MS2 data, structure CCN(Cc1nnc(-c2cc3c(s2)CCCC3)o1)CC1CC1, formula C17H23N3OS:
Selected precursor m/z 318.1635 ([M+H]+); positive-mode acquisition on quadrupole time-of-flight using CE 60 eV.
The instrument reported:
strong (>30%): 112.1129 165.0382
medium (5-30%): 84.0815
weak (<5%): 97.0892 110.0968
